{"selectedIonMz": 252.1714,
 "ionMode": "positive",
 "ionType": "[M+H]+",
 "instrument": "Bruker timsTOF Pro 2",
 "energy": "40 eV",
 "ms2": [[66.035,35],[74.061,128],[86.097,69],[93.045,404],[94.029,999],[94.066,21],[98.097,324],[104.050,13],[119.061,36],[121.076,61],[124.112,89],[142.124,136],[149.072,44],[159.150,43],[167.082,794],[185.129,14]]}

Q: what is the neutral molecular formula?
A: C13H21N3O2
Q: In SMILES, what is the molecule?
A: O=C(NC(CO)CN1CCCCC1)c1ccc[nH]1
